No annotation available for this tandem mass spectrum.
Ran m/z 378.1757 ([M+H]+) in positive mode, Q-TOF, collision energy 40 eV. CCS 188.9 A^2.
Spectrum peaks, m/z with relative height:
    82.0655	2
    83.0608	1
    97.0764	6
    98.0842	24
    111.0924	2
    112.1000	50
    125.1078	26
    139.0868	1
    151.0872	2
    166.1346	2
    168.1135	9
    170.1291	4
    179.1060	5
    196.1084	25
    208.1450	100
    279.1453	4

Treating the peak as [M+H]+ leaves a neutral of 378.1757 - 1.0073 = 377.1684 Da.
Accurate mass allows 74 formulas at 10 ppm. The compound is C15H22F3N5O3 (+2.5 ppm, 6 rings plus double bonds).
Major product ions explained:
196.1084 C9H14N3O2+, loss of C6H9F3N2O
168.1135 C8H14N3O+, loss of C7H9F3N2O2
125.1078 C7H13N2+, loss of C8H10F3N3O3
112.1000 C6H12N2+, loss of C9H11F3N3O3
98.0842 C5H10N2+, loss of C10H13F3N3O3
Which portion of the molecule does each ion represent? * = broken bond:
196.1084 *CN1CCN(C(C)C(=O)NC(*)=O)CC1
168.1135 *CN1CCN(C(C)C(=O)N*)CC1
125.1078 *CN1CCN(C(*)C)CC1
112.1000 *C(C)N1CCN(*)CC1
So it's Cc1cc(CN2CCN(C(C)C(=O)NC(=O)NCC(F)(F)F)CC2)no1, which fits C15H22F3N5O3.
